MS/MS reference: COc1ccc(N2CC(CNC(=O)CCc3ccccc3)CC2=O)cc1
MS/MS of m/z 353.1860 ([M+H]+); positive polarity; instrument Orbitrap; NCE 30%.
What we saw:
98.0600 4 C5H8NO+
105.0698 12 C8H9+
204.1021 6 C12H14NO2+
221.1286 100 C12H17N2O2+
222.1125 3
335.1754 3 C21H23N2O2+
353.1856 4 C21H25N2O3+
